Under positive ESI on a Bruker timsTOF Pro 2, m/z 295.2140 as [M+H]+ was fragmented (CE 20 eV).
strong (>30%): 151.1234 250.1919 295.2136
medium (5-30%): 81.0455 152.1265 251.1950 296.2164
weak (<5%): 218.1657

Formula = C15H26N4O2
Precursor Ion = C15H27N4O2+
Fragments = 250.1919 C14H24N3O+; 151.1234 C9H15N2+; 81.0455 C4H5N2+
Rdbe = 5
Groups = amide, methoxy, tertiary amine, pyrrolidine, pyrazole
Smiles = CCC(CC)n1ccc(CN2CC(OC)CC2C(N)=O)n1
